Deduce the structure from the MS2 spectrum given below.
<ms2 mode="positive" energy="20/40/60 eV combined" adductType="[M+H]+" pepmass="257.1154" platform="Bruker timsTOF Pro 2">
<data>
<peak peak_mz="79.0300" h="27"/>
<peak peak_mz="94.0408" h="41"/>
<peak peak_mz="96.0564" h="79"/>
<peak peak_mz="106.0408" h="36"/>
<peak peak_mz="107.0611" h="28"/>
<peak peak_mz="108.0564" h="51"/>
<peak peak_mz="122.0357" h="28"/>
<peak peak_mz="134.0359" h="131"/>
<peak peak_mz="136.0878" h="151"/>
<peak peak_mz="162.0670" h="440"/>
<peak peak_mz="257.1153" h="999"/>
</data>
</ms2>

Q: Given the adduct [M+H]+, what is the neutral mass? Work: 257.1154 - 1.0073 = 256.1081 Da.
formula_candidates=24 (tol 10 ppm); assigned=C12H12N6O; error=+3.4 ppm; rdbe=10
Fragment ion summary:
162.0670 C8H8N3O+, loss of C4H5N3
136.0878 C7H10N3+, loss of C5H3N3O
134.0359 C6H4N3O+, loss of C6H9N3
108.0564 C5H6N3+, loss of C7H7N3O
106.0408 C5H4N3+, loss of C7H9N3O
96.0564 C4H6N3+, loss of C8H7N3O
94.0408 C4H4N3+, loss of C8H9N3O
The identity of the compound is C1CC1c1ncc(NC(=O)c2nccnc2N)cn1, formula C12H12N6O.
